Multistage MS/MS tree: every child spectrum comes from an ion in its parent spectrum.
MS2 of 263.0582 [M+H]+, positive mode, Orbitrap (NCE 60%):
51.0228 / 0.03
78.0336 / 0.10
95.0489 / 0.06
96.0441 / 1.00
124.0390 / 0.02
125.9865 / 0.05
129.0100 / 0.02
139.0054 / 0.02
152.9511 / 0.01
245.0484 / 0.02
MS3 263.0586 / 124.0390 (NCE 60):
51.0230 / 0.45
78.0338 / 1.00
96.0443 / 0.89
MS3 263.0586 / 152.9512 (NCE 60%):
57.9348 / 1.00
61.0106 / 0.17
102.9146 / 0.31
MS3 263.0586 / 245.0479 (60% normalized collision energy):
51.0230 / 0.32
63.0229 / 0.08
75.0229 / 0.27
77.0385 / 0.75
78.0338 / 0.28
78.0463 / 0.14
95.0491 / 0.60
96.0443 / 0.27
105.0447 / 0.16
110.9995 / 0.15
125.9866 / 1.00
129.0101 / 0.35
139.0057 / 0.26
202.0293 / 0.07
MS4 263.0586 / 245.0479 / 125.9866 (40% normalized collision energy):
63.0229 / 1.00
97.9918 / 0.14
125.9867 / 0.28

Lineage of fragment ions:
C13H12ClN2O2+, minus H2O gives C13H10ClN2O+, minus C7H7N2 gives C6H3ClO+
Question: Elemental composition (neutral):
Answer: C13H11ClN2O2
Question: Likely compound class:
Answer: Anilides
Question: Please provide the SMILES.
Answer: COc1cc(NC(=O)c2ccccn2)ccc1Cl
